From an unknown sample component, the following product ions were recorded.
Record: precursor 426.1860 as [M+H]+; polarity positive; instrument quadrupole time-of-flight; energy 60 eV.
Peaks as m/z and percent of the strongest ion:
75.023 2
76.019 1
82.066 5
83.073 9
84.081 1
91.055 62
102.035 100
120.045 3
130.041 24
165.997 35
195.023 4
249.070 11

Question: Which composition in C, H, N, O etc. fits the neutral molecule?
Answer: C23H27N3O3S
Question: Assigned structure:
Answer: C(Cc1ccccc1)C(C)NC(=O)C1CCN(S(=O)(=O)c2ccc(C#N)cc2)CC1
